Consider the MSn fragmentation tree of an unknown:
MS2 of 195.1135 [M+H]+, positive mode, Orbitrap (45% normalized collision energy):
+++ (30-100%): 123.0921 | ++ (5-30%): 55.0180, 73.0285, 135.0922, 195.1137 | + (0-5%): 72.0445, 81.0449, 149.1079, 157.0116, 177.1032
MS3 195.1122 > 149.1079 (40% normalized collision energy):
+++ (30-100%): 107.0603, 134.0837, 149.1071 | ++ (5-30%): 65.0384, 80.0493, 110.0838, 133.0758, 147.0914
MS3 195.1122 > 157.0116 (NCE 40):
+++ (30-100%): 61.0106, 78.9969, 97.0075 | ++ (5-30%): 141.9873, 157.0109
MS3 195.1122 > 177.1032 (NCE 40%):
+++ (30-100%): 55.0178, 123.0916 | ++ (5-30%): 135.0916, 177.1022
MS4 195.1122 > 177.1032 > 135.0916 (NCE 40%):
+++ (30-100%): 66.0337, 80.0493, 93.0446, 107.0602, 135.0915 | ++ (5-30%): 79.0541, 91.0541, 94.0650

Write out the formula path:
C10H15N2O2+ -(CH2O2)-> C9H13N2+
C10H15N2O2+ -(H2O)-> C10H13N2O+ -(C2H2O)-> C8H11N2+
Question: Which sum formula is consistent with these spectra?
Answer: C10H14N2O2
Question: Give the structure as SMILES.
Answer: O=C(O)CCn1ncc2c1CCCC2
